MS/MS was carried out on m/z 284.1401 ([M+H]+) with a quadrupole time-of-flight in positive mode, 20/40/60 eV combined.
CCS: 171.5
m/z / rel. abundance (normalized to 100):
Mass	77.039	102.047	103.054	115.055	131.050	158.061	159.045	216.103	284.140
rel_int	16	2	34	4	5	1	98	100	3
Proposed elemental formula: C16H17N3O2. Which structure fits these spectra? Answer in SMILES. Cc1c(C(=O)NC(C)Cn2ccnc2)oc2ccccc12.
